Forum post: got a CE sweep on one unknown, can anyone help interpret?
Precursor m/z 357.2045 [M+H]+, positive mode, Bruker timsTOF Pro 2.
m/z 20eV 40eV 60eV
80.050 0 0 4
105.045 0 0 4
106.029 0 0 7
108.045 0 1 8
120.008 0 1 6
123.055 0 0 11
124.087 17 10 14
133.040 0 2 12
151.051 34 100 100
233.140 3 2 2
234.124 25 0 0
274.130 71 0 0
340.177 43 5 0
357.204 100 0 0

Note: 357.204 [C18H25N6O2+] is the top peak at low CE, replaced by 151.051 [C7H7N2O2+] once the energy is high.
Determine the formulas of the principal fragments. 340.177 C18H22N5O2+, 234.124 C12H16N3O2+, 151.051 C7H7N2O2+, 133.040 C7H5N2O+, 124.087 C6H10N3+, 123.055 C6H7N2O+. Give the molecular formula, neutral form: C18H24N6O2. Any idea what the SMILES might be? NC(=O)c1cc(C(=O)N2CCCCC2c2nnc3n2CCCC3)n(C)c1. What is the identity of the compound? 1-methyl-5-(2-{5H,6H,7H,8H-[1,2,4]triazolo[4,3-a]pyridin-3-yl}piperidine-1-carbonyl)-1H-pyrrole-3-carboxamide.
